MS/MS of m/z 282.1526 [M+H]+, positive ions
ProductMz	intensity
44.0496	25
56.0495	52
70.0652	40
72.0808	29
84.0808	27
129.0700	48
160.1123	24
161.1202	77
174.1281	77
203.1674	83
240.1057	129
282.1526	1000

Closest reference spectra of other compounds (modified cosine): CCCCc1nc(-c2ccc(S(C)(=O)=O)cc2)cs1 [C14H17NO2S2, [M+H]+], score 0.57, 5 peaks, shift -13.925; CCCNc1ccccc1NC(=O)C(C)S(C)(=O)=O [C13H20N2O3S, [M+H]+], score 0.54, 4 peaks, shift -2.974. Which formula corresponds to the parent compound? C15H23NO2S. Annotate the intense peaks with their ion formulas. 240.1057 C12H18NO2S+; 203.1674 C14H21N+; 174.1281 C12H16N+. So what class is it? Phenylpiperidines. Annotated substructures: sulfone; tertiary amine; benzene ring; piperidine. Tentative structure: CCCN1CCC(c2cccc(S(C)(=O)=O)c2)CC1. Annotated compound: Pridopidine. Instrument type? Orbitrap ID-X. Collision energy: NCE 20/60 merged.
